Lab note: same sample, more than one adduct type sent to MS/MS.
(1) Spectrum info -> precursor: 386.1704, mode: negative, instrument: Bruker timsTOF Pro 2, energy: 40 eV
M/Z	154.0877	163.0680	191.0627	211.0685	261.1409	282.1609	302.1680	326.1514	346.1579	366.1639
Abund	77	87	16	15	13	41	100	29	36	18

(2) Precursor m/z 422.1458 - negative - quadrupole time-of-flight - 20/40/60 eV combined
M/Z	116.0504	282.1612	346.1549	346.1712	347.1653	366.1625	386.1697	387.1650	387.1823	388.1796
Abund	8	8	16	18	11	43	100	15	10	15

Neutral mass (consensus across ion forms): 387.1777 from 386.1704 as [M-H]-, 387.1764 from 422.1458 as [M+Cl]-
1. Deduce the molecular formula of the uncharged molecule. C18H24F3N3O3
2. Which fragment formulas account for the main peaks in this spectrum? from the [M+Cl]- precursor, 386.1697 C18H23F3N3O3-; 366.1625 C18H22F2N3O3-; 347.1653 C18H22FN3O3-; 282.1612 C17H20N3O-; 116.0504 C8H6N-
3. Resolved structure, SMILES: n1c(C)c(C(C)C(=O)N2CCCC3(CC3C(=O)O)C2)c(C)n1CC(F)(F)F
